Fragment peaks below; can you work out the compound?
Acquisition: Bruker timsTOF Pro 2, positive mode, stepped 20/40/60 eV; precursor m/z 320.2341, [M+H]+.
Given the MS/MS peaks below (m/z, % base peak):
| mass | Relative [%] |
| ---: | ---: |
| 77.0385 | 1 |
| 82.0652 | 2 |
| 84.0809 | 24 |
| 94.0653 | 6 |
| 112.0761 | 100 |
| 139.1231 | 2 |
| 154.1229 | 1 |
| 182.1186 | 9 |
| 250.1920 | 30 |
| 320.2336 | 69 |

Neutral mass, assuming [M+H]+: 320.2341 - 1.0073 = 319.2268 Da.
Of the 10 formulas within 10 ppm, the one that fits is C18H29N3O2 (+2.7 ppm, RDBE 6).
Fragment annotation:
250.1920 C14H24N3O+, loss of C4H6O
182.1186 C10H16NO2+, loss of C8H14N2
112.0761 C6H10NO+, loss of C12H20N2O
94.0653 C6H8N+, loss of C12H22N2O2
84.0809 C5H10N+, loss of C13H20N2O2; tetrahydropyridinium (piperidine type)
Interpreted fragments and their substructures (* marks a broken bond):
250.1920 *N1CCC(C(=O)N(CCC#N)CC2CCC2)CC1
182.1186 *C(=O)C1CCN(C(=O)C(C)C)CC1
94.0653 *CN(*)CC1CCC1
Assigned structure CC(C)C(=O)N1CCC(C(=O)N(CCC#N)CC2CCC2)CC1; molecular formula C18H29N3O2.
